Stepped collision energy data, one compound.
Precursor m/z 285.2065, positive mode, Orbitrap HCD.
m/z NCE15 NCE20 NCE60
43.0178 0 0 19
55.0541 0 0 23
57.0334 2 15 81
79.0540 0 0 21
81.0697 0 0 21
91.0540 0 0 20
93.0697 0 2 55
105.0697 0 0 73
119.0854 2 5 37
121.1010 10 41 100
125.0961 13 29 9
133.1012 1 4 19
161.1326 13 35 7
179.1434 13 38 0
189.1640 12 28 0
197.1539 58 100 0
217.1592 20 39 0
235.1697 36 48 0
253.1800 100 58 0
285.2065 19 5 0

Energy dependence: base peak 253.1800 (C15H25O3+) at low CE -> 121.1010 (C9H13+) at high CE.
1. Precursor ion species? [M+H]+
2. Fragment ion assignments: 253.1800 C15H25O3+, 235.1697 C15H23O2+, 217.1592 C15H21O+, 197.1539 C12H21O2+, 189.1640 C14H21+, 179.1434 C12H19O+, 161.1326 C12H17+, 133.1012 C10H13+
3. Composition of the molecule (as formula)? C16H28O4
4. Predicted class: Organoheterocyclic compounds / Oxepanes
5. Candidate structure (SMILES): C(C)CCCCC1OC23OC1CCC2CCC(O)C3O
